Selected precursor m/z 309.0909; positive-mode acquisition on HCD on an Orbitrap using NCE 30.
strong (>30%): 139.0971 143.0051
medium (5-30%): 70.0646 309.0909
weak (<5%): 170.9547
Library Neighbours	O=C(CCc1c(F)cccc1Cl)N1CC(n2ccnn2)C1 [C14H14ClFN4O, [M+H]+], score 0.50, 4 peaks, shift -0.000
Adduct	[M+H]+
Candidate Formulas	C14H14ClFN4O (-1.3 ppm), C10H20F3O3PS (+4.3 ppm), C10H15F2N4O3P (-4.4 ppm); 35 CHNOPSFCl formulas within 5 ppm
Formula	C14H14ClFN4O
Precursor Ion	C14H15ClFN4O+
Fragments	143.0051 C7H5ClF+, 139.0971 C6H11N4+, 70.0646 C4H8N+
Smiles	O=C(Cc1c(F)cccc1Cl)N1CCC(n2nccn2)C1
